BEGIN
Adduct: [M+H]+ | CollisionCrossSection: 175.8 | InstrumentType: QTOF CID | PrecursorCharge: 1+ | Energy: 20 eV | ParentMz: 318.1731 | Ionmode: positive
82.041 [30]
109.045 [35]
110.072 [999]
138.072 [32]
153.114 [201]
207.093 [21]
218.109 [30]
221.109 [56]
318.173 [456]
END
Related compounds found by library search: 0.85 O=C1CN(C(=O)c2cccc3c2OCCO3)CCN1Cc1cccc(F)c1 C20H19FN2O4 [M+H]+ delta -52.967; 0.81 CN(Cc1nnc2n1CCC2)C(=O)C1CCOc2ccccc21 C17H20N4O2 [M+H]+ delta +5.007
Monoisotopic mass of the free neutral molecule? 317.1652
Which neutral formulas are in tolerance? C8H22ClF2N9 (+1.1 ppm), C16H20FN5O (+2.0 ppm), C14H25FN3O2P (-3.2 ppm); 24 CHNOPSFCl formulas within 10 ppm
MolecularFormula: C16H20FN5O
Determine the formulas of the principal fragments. 221.109 C12H14FN2O+, 153.114 C7H13N4+, 138.072 C8H9FN+, 110.072 C5H8N3+, 109.045 C7H6F+
Which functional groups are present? lactam; secondary amine; benzene ring; aryl fluoride
Connectivity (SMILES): CCn1ncc(CNC2CCN(Cc3ccc(F)cc3)C2=O)n1
